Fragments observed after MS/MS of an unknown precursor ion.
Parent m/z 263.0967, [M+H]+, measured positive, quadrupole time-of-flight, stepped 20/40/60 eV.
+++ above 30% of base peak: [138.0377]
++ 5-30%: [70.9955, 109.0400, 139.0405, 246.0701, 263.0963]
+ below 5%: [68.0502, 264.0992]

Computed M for [M+H]+: 263.0967 - 1.0073 = 262.0894
formula_candidates=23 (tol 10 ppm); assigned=C12H14N4OS; error=+2.3 ppm; rdbe=8
Main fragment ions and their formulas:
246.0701 C12H12N3OS+, loss of ammonia (H3N)
138.0377 C7H8NS+, loss of C5H7N3O
109.0400 C5H5N2O+, loss of C7H10N2S
Interpreted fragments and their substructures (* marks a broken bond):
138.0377 *Cc1csc(C2CC2)n1
109.0400 *C(=O)c1ccn(C)n1
Conclusion: N-[(2-cyclopropyl-1,3-thiazol-4-yl)methyl]-1-methyl-1H-pyrazole-3-carboxamide, C12H14N4OS, c1cc(C(=O)NCc2csc(C3CC3)n2)nn1C.
